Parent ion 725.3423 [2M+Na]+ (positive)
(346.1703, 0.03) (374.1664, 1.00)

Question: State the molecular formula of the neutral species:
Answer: C15H24F3N3O3
Question: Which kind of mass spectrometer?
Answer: Bruker timsTOF Pro 2
Question: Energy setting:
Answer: 60 eV
Question: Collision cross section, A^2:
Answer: 248.5
